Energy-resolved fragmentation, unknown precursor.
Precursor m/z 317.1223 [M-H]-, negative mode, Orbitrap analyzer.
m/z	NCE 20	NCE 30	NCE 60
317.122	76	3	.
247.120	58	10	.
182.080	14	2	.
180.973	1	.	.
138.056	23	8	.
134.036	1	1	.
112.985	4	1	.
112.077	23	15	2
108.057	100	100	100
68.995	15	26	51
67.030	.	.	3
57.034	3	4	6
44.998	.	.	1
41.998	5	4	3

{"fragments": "247.120 C12H15N4O2-; 182.080 C7H11F3NO-; 138.056 C7H8NO2-; 112.077 C6H10NO-; 108.057 C5H6N3-; 68.995 CF3-", "formula": "C13H17F3N4O2", "smiles": "Cc1nccc(NC(=O)N2CCCC(O)(C(F)(F)F)CC2)n1"}
